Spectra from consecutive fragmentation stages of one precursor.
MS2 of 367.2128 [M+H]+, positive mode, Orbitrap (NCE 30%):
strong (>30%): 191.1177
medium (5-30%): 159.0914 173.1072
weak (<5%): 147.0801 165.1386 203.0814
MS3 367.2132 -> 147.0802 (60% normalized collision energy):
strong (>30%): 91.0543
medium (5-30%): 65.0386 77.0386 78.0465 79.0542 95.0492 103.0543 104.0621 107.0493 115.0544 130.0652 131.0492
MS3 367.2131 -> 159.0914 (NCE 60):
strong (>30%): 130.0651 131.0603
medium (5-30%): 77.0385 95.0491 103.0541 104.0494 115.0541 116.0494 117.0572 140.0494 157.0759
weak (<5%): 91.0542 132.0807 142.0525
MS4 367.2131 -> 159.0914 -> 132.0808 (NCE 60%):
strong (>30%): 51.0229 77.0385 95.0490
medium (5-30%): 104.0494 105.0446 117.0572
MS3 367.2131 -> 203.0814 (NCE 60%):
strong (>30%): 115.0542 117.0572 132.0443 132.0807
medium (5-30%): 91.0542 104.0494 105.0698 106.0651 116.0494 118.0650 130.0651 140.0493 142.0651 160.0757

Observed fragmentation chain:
C21H27N4O2+ -(C11H16N4O)-> C10H11O+
C21H27N4O2+ -(C11H16N2O2)-> C10H11N2+ -(CHN)-> C9H10N+
C21H27N4O2+ -(C10H16N2)-> C11H11N2O2+
formula	C21H26N4O2
smiles	Cn1cc(C(=O)NCCC2C(=O)Nc3ccccc32)c(C2CCCCC2)n1
